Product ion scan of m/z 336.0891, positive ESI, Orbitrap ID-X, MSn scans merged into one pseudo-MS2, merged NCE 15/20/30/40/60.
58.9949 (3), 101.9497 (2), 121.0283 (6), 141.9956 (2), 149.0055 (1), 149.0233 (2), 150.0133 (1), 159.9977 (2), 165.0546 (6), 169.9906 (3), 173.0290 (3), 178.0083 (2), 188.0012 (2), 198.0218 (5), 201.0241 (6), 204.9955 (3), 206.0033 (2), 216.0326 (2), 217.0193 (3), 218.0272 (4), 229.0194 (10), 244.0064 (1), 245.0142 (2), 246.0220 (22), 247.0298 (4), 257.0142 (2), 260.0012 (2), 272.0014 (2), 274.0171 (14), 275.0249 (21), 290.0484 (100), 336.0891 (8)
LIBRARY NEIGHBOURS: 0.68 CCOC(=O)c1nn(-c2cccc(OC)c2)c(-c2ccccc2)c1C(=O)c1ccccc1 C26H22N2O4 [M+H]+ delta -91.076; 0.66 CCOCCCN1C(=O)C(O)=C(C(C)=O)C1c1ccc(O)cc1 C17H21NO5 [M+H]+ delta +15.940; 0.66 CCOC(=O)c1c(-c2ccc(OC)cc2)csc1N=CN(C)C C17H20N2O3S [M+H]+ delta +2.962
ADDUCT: [M+H]+
FORMULA: C16H17NO5S
FRAGMENTS: 290.0484 C14H12NO4S+, 275.0249 C13H9NO4S+, 246.0220 C12H8NO3S+
SMILES: CCOC(=O)c1nc(C)sc1C(=O)c1ccc(OC)c(OC)c1
